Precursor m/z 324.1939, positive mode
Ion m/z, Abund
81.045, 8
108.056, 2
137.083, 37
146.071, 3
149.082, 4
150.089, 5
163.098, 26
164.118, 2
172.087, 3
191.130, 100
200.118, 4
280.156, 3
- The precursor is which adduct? [M+H]+
- Which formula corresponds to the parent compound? C17H21N7
- Major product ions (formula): 191.130 C10H15N4+, 163.098 C8H11N4+, 150.089 C7H10N4+, 137.083 C6H9N4+, 81.045 C4H5N2+
- Structural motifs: nitrile; pyridine; pyrrolidine; pyrimidine
- Structural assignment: CNc1cc(N2CCCC2CNc2cc(C#N)cc(C)n2)ncn1
- Name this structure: 2-methyl-6-[({1-[6-(methylamino)pyrimidin-4-yl]pyrrolidin-2-yl}methyl)amino]pyridine-4-carbonitrile
- MS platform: Bruker timsTOF Pro 2
- Which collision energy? 40 eV
- CCS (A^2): 172.1
